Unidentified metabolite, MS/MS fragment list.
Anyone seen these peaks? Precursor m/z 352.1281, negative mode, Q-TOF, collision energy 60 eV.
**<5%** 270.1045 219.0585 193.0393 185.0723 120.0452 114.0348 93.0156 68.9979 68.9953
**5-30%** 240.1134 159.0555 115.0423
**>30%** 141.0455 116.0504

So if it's [M-H]-, the molecule itself is 352.1281 + 1.0073 = 353.1354 Da.
Taking C17H18F3N3O2 from the 66 candidates at 10 ppm (+0.8 ppm error, RDBE 9).
Fragment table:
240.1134 C14H14N3O-, loss of C3H3F3O
159.0555 C9H7N2O-, loss of C8H10F3NO
141.0455 C9H5N2-, loss of C8H12F3NO2
116.0504 C8H6N-, loss of C9H11F3N2O2
115.0423 C8H5N-, loss of C9H12F3N2O2
Annotation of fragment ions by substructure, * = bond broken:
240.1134 *C1CCC(NC(=O)c2cccc3[nH]ccc23)CN1*
159.0555 *NC(=O)c1cccc2[nH]ccc12
116.0504 *c1cccc2[nH]ccc12
115.0423 *c1cccc2[nH]ccc12
The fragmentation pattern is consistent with CC(=O)N1CC(NC(=O)c2cccc3[nH]ccc23)CCC1C(F)(F)F, formula C17H18F3N3O2.
